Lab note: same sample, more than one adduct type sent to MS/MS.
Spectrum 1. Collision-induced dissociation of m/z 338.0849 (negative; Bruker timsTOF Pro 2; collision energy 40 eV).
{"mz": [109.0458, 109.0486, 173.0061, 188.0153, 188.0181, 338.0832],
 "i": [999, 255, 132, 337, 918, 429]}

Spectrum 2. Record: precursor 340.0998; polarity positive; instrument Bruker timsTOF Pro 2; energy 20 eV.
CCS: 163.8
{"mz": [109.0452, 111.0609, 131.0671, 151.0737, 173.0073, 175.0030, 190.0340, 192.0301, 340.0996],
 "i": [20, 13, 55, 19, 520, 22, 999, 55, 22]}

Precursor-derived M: 339.0922 from 338.0849 as [M-H]-; 339.0925 from 340.0998 as [M+H]+.
Q: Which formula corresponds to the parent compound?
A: C14H17F4NO2S
Q: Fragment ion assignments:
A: from the [M-H]- precursor, 188.0181 C7H7FNO2S-; 109.0458 C7H6F-
Q: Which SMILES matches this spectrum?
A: Cc1ccc(F)c(S(=O)(=O)NC2CCCCC2C(F)(F)F)c1
